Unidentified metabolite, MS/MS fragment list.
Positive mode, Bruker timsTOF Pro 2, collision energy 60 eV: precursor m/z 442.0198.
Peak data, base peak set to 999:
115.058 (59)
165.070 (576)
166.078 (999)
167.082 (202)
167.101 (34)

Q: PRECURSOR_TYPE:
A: [M+Na]+
Q: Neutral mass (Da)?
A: 419.0303
Q: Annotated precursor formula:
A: C18H18BrN3NaO2S+
Q: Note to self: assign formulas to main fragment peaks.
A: 166.078 C13H10+, 165.070 C13H9+
Q: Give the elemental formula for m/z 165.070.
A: C13H9+
Q: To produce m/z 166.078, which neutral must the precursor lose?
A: C5H8BrN3NaO2S
Q: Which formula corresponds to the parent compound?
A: C18H18BrN3O2S
Q: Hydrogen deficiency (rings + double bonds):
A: 11
Q: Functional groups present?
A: sulfonamide; benzene ring; pyrazole; aryl bromide
Q: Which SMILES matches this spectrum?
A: CN(C(c1ccccc1)c1ccccc1Br)S(=O)(=O)c1ccn(C)n1
Q: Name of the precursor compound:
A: N-[(2-bromophenyl)(phenyl)methyl]-N,1-dimethyl-1H-pyrazole-3-sulfonamide
